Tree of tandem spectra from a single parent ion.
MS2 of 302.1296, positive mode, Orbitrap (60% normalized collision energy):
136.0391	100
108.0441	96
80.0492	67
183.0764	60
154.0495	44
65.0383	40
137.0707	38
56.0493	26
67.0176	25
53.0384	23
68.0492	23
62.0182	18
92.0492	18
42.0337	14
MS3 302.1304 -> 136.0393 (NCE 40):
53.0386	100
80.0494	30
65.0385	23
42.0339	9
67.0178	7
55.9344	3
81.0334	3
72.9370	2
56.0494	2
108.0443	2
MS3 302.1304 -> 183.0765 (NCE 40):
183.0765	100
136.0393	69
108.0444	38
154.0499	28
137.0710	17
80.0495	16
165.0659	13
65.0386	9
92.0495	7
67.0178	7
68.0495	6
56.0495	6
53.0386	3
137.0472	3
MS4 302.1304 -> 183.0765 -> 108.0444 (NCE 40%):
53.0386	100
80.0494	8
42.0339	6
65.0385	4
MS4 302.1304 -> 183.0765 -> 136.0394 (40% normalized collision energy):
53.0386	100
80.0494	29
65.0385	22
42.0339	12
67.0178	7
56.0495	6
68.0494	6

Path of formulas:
C16H17FN3O2+ -(C9H11FN2)-> C7H6NO2+
Adduct	[M+H]+
Formula	C16H16FN3O2
Smiles	n1(C)nc(C)c(C)c(C(=O)N2CCc3cccc(F)c32)c1=O
